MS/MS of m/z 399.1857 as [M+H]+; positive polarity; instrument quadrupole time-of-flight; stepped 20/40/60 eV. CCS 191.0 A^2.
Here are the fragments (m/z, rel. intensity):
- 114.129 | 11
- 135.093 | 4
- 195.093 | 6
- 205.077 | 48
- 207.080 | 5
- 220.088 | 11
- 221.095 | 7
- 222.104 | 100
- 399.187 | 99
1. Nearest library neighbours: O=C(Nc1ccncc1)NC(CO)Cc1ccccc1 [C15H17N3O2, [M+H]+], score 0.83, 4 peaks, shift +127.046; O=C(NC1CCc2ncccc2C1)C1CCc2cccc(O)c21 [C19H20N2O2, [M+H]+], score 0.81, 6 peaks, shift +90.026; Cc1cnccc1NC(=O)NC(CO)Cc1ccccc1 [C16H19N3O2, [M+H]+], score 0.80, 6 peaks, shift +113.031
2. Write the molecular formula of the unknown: C21H26N4O2S
3. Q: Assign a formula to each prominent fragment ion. 135.093 C8H11N2+, 114.129 C7H16N+
4. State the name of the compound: N-(2-{[cyclohexyl(methyl)amino]methyl}phenyl)-1H-pyrrolo[2,3-b]pyridine-3-sulfonamide
5. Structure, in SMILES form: CN(Cc1ccccc1NS(=O)(=O)c1c[nH]c2ncccc12)C1CCCCC1
